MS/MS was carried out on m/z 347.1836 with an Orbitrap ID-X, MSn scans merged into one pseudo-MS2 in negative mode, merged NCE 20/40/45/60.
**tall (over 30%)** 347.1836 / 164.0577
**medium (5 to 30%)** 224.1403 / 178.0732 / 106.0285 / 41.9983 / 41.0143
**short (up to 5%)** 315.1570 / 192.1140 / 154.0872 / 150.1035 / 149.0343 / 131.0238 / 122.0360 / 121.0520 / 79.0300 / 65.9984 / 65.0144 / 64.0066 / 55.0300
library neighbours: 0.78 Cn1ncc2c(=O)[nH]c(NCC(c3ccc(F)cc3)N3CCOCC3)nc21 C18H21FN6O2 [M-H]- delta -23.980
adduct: [M-H]-
neutral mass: 348.1910
formula: C16H24N6O3
fragments: 178.0732 C7H8N5O-, 164.0577 C6H6N5O-, 149.0343 C5H3N5O-, 121.0520 C5H5N4-, 106.0285 C4H2N4-, 41.9983 CNO-
diagnostic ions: 41.9983 = cyanate
smiles: COC(=O)C1CCN(CCCNc2nc3c(cnn3C)c(=O)[nH]2)CC1
